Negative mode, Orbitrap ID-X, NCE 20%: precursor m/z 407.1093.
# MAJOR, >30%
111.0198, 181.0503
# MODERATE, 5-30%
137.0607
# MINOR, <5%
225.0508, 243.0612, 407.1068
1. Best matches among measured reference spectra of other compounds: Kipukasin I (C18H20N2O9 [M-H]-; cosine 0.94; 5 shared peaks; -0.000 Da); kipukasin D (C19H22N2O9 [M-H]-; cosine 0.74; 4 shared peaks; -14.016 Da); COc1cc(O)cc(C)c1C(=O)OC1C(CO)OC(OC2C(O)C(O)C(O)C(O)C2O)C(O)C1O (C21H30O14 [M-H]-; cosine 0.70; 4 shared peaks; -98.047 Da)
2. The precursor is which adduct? [M-H]-
3. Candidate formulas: C18H20N2O9 (-0.7 ppm), C12H26Cl2N4O7 (-3.1 ppm), C18H22FN4O2PS (-4.7 ppm); 103 CHNOPSFCl formulas within 5 ppm
4. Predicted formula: C18H20N2O9
5. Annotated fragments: 181.0503 C9H9O4-; 137.0607 C8H9O2-; 111.0198 C4H3N2O2-
6. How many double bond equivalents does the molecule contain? 10
7. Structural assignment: COc1cc(O)cc(C)c1C(=O)OC1C(O)C(CO)OC1n1ccc(=O)[nH]c1=O
8. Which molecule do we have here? Kipukasin H
